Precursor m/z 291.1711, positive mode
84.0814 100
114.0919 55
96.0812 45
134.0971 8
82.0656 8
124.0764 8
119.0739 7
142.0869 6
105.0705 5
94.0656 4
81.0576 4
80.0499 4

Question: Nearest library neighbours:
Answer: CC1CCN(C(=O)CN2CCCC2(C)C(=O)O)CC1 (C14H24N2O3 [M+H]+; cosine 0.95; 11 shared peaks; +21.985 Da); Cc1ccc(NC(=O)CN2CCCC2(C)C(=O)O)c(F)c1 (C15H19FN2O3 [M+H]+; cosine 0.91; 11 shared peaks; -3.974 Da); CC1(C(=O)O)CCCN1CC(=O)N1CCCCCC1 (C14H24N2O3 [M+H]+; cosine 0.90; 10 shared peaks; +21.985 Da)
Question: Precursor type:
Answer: [M+H]+
Question: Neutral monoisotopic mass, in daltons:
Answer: 290.1630
Question: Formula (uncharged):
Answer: C16H22N2O3
Question: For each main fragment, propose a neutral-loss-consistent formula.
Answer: 134.0971 C9H12N+; 114.0919 C6H12NO+; 96.0812 C6H10N+; 84.0814 C5H10N+; 82.0656 C5H8N+
Question: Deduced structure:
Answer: C1CN(CC(=O)Nc2cc(C)cc(C)c2)C(C)(C(=O)O)C1
Question: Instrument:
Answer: Bruker timsTOF Pro 2
Question: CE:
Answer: 60 eV
Question: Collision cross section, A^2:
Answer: 172.3
